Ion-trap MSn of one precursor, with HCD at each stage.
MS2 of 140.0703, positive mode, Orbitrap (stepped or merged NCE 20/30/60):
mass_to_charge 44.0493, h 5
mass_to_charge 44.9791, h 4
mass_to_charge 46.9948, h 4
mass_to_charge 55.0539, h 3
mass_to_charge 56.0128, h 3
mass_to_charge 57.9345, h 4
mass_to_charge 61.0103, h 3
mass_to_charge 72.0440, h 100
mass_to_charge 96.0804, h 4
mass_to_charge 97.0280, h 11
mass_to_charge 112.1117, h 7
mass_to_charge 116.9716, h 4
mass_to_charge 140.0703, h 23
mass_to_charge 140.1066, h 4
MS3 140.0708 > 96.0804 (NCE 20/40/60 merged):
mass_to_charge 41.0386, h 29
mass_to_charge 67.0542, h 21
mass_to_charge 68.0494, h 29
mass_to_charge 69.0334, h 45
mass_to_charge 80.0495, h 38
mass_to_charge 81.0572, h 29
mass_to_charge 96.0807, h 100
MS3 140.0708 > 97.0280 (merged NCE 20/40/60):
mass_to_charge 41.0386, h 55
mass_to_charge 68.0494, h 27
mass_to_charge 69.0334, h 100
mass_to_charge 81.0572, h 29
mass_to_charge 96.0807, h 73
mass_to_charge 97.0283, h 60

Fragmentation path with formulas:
C7H10NO2+ -(CO2)-> C6H10N+
C7H10NO2+ -(C2H5N)-> C5H5O2+
ADDUCT: [M+H-H2O]+
FORMULA: C7H11NO3
SMILES: N(C)(C)C(=O)C1(C(=O)O)CC1
